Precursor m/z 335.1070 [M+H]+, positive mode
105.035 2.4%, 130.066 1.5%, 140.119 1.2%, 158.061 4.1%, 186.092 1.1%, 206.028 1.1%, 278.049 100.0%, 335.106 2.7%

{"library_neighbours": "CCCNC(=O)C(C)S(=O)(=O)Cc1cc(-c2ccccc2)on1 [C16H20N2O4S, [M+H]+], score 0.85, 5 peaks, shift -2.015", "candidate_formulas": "C16H18N2O4S (+3.0 ppm), C10H19N6O3PS (+6.1 ppm), C17H19O5P (+8.1 ppm); 90 CHNOPSFCl formulas within 10 ppm", "formula": "C16H18N2O4S", "precursor_ion": "C16H19N2O4S+", "smiles": "CC(C(=O)NC1CC1)S(=O)(=O)Cc1cc(-c2ccccc2)on1", "name": "N-cyclopropyl-2-[(5-phenyl-1,2-oxazol-3-yl)methanesulfonyl]propanamide", "instrument": "Bruker timsTOF Pro 2", "collision_energy": "20 eV", "ccs": "178.5"}
